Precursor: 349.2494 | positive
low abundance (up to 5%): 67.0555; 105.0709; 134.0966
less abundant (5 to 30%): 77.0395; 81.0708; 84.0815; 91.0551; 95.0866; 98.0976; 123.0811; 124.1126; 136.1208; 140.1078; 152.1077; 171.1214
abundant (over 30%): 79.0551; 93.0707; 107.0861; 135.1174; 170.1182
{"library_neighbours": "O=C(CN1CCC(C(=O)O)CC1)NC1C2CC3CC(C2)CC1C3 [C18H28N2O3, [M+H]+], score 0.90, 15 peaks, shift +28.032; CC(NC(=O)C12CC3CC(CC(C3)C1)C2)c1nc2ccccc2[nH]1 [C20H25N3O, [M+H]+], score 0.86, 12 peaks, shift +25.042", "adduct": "[M+H]+", "candidate_formulas": "C20H32N2O3 (+2.4 ppm), C14H33N6O2P (+5.3 ppm), C20H32F4 (-5.4 ppm), C17H36N2O3S (-7.3 ppm), C15H30F2N6O (-8.0 ppm); 17 CHNOPSFCl formulas within 10 ppm", "formula": "C20H32N2O3", "diagnostic_ions": "84.0815 = tetrahydropyridinium (piperidine type)", "smiles": "O=C(O)CCC1CCCCN1CC(=O)NC1C2CC3CC(C2)CC1C3", "instrument": "Bruker timsTOF Pro 2", "collision_energy": "60 eV", "ccs": "192.4"}
